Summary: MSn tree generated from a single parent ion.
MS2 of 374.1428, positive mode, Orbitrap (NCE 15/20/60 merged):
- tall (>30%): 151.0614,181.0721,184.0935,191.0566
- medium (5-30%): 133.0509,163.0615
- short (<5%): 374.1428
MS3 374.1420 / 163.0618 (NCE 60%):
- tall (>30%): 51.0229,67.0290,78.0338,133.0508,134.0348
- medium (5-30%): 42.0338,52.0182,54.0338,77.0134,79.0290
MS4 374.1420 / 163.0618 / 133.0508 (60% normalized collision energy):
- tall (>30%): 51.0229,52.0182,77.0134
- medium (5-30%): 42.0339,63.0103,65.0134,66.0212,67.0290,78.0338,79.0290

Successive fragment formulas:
C18H18F2N5O2+, minus C11H11F2NO gives C7H7N4O+, minus CH2O gives C6H5N4+
Question: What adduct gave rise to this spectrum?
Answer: [M+H]+
Question: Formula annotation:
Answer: C18H17F2N5O2
Question: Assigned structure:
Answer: Cn1ncc2c(=O)n(CC(=O)N3CCC(c4c(F)cccc4F)C3)cnc21
